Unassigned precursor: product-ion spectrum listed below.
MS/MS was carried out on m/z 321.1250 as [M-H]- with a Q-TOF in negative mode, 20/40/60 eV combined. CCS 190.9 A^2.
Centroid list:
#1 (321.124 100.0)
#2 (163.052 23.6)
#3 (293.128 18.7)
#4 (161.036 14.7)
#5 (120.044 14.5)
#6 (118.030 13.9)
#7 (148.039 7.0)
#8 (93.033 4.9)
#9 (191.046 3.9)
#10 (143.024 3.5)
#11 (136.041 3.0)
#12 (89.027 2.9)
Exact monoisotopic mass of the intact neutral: 322.1317. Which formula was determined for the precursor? C19H17N2O3-. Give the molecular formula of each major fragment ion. 293.128 C18H17N2O2-, 191.046 C9H7N2O3-, 163.052 C8H7N2O2-, 161.036 C8H5N2O2-, 148.039 C8H6NO2-, 120.044 C7H6NO-, 118.030 C7H4NO-, 93.033 C6H5O-. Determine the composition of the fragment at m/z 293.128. C18H17N2O2-. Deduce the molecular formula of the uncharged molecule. C19H18N2O3. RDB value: 12. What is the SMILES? CC1(NC(=O)c2ccc3c(c2)NC(=O)CO3)Cc2ccccc2C1.
